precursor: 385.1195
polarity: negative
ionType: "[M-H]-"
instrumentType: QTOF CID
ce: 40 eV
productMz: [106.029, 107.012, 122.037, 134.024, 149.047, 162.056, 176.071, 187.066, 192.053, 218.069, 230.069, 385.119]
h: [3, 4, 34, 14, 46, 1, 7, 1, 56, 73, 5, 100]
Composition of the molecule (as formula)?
C18H19ClN6O2
For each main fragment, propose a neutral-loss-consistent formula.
218.069 C9H8N5O2-, 192.053 C7H6N5O2-, 149.047 C6H5N4O-
Give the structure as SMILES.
CN1CCC(NC(=O)c2nn(C)c3c(=O)[nH]cnc23)C1c1ccc(Cl)cc1
